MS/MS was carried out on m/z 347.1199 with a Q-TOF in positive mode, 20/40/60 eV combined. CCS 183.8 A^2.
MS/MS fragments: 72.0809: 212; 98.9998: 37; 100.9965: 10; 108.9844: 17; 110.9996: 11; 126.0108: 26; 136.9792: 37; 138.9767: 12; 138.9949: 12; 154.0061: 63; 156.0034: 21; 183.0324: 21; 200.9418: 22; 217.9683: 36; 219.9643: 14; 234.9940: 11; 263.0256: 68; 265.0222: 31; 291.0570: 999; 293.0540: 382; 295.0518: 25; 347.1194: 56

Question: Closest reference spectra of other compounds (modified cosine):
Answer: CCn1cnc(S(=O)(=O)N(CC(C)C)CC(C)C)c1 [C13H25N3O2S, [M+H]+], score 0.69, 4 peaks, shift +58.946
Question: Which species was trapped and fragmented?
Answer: [M+H]+
Question: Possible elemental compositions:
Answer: C15H23ClN2O3S (+2.4 ppm), C13H25ClFO5P (+4.1 ppm), C13H19FN4O4S (+4.4 ppm), C19H14F4N2 (+9.6 ppm), C12H22F3N2O2PS (+10.0 ppm); 91 CHNOPSFCl formulas within 10 ppm
Question: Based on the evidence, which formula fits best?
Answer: C15H23ClN2O3S
Question: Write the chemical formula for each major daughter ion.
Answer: 291.0570 C11H16ClN2O3S+; 263.0256 C9H12ClN2O3S+; 154.0061 C7H5ClNO+; 136.9792 C7H2ClO+; 72.0809 C4H10N+
Question: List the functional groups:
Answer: amide; sulfonamide; benzene ring; aryl chloride
Question: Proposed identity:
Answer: N-tert-butyl-4-chloro-3-(diethylsulfamoyl)benzamide
Question: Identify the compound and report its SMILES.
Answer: CCN(CC)S(=O)(=O)c1cc(C(=O)NC(C)(C)C)ccc1Cl
